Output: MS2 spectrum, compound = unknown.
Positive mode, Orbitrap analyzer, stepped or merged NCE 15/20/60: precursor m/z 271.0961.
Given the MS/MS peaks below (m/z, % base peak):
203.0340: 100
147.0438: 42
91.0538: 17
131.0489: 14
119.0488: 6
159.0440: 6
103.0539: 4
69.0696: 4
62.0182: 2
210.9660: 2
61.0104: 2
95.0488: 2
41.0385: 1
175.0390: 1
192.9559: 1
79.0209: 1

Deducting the [M+H]+ adduct from the precursor gives 271.0961 - 1.0073 = 270.0888 Da.
5 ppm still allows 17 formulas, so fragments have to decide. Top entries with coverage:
C14H16F2OS -0.6 ppm, 75%
C16H14O4 -1.4 ppm, 96%
C7H16FN4O4P -1.8 ppm, 88%
C8H16ClFN4O3 -2.5 ppm, 82%
C9H14N6O2S -4.0 ppm, 99%
Fragment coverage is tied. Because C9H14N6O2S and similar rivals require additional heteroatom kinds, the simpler C16H14O4 is chosen (-1.4 ppm; RDBE 10).
Diagnostic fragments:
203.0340 C11H7O4+, loss of isoprene (C5H8)
159.0440 C10H7O2+, loss of C6H8O2
69.0696 C5H9+, loss of C11H6O4; prenyl cation
Fragmentation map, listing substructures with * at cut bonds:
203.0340 *Oc1c2ccoc2cc2oc(=O)ccc12
69.0696 *CC=C(C)C
What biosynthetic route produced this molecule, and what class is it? Shikimates and Phenylpropanoids / Coumarins
Taxonomic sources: Angelica dahurica, Glehnia littoralis, Prangos latiloba and 51 more
On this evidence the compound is Isoimperatorin (C16H14O4), SMILES CC(C)=CCOc1c2ccoc2cc2oc(=O)ccc12.
Isomers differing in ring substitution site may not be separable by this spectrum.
